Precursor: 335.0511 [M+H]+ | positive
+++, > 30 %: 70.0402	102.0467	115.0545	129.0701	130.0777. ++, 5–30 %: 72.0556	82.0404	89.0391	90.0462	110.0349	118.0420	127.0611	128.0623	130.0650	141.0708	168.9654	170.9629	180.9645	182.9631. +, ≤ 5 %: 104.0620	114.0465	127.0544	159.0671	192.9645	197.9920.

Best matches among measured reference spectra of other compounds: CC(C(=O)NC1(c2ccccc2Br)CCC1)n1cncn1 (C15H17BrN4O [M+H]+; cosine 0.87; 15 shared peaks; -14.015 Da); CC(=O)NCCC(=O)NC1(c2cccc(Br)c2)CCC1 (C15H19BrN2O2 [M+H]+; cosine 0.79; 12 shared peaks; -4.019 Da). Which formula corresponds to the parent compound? C14H15BrN4O. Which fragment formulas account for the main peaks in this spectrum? 168.9654 C7H6Br+, 130.0777 C10H10+, 129.0701 C10H9+, 128.0623 C10H8+, 70.0402 C2H4N3+. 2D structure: O=C(Cn1cncn1)NC1(c2cccc(Br)c2)CCC1. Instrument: Bruker timsTOF Pro 2. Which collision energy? 60 eV. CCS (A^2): 174.3.
